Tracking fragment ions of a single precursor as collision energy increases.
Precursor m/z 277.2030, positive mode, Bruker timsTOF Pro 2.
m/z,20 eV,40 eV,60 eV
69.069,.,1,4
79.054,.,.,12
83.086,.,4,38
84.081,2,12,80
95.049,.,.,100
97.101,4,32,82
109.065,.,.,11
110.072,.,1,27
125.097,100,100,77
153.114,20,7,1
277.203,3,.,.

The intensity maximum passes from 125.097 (C8H13O+) at low energy to 95.049 (C6H7O+) at high energy.
ADDUCT	[M+H]+
FORMULA	C15H24N4O
SMILES	CC1(C)C(C(=O)N2CCC(n3ccnn3)CC2)C1(C)C
